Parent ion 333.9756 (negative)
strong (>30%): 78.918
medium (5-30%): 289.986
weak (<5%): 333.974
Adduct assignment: [M-H]-. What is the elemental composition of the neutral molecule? C11H14BrNO4S. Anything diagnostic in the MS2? 78.918 = bromide. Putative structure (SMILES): O=S(=O)(NCCC)c1cc(Br)cc(C(=O)O)c1C. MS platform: Bruker timsTOF Pro 2. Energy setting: stepped 20/40/60 eV. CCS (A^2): 167.8.
